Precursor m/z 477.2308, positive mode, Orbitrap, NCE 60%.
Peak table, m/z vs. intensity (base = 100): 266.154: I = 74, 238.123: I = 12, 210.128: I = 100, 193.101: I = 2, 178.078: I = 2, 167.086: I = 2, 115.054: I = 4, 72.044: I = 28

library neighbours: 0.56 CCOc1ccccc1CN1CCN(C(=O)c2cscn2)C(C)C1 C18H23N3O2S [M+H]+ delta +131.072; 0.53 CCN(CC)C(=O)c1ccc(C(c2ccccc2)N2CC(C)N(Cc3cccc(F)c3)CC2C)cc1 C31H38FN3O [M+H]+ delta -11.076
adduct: [M+H]+
formula: C29H33ClN2O2
class: Diphenylmethanes
smiles: c1cccc(C(CCN2CCC(O)(c3ccc(Cl)cc3)CC2)(C(=O)N(C)C)c2ccccc2)c1
name: loperamide
